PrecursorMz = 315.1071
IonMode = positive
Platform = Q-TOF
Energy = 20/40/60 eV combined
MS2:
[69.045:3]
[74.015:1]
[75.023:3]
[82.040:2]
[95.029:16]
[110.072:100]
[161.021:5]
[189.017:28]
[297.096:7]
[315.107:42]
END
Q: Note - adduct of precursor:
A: [M+H]+
Q: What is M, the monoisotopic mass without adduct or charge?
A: 314.0991
Q: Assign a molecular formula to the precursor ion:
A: C13H14F3N4O2+
Q: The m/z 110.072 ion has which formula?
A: C5H8N3+
Q: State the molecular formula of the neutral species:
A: C13H13F3N4O2
Q: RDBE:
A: 8
Q: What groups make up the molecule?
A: amide, benzene ring, trifluoromethyl
Q: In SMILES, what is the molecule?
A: Cn1cnnc1CCNC(=O)c1ccc(OC(F)(F)F)cc1
